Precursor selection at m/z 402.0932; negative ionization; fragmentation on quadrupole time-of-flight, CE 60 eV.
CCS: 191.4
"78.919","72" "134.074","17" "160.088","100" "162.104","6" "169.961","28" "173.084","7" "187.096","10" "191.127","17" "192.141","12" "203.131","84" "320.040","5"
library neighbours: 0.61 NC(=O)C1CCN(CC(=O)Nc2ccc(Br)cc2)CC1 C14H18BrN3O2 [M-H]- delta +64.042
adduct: [M-H]-
formula: C18H22BrN5O
fragments: 203.131 C11H15N4-, 169.961 C6H5BrN-, 160.088 C9H10N3-, 134.074 C7H8N3-, 78.919 Br-
rdbe: 10
smiles: O=C(CN1CCC(c2n[nH]c(C3CC3)n2)CC1)Nc1ccc(Br)cc1
